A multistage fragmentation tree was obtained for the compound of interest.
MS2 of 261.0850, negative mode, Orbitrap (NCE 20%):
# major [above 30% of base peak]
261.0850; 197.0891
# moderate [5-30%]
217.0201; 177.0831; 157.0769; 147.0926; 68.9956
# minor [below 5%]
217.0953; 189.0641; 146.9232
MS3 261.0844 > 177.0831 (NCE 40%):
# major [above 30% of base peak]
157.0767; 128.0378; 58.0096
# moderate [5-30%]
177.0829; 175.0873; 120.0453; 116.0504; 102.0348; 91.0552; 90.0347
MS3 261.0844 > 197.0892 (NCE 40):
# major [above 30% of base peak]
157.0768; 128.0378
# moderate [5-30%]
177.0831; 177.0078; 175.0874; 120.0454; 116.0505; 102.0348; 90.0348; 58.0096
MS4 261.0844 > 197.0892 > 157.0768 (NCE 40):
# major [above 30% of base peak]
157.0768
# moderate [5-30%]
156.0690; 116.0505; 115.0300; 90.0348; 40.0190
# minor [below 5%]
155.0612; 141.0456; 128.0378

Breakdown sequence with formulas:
C11H12F3N2O2- -(CH2F2O2)-> C10H10FN2-
C11H12F3N2O2- -(CHFO2)-> C10H11F2N2- -(F2H2)-> C10H9N2-
adduct	[M-H]-
formula	C11H13F3N2O2
smiles	CCC(C(=O)O)n1nc(C(F)(F)F)c2c1CCC2
